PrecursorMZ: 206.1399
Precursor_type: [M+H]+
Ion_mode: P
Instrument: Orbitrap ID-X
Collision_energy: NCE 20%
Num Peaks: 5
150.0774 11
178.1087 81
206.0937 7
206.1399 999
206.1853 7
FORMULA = C10H15N5
CLASS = Organoheterocyclic compounds / Triazolopyrimidines
NAME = trapidil
SMILES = CCN(CC)c1cc(C)nc2ncnn12
